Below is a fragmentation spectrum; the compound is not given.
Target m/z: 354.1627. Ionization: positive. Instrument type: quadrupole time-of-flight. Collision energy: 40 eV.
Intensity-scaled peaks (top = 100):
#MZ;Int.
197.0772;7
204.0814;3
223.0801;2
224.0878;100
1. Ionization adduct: [M+H]+
2. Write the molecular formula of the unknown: C20H20FN3O2
3. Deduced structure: NC(=O)CCNC(=O)CCc1c(-c2ccccc2)[nH]c2ccc(F)cc12
